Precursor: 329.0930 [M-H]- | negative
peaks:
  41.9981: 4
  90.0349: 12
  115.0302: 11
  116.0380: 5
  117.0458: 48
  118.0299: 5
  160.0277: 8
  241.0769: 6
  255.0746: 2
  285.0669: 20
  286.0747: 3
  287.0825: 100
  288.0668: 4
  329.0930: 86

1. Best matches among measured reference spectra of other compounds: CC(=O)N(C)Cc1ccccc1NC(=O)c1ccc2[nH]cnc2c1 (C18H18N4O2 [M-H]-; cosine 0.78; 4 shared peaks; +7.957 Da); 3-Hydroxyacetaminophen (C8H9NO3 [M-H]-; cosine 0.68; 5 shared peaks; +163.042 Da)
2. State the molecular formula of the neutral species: C20H14N2O3
3. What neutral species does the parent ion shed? C2H2O (ketene) to 287.0825
4. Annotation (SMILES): CC(=O)Nc1ccc2c(c1)C(=O)N(c1ccc3ccccc3c1)C2=O
5. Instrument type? Orbitrap ID-X, MSn scans merged into one pseudo-MS2
6. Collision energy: merged NCE 20/40/60
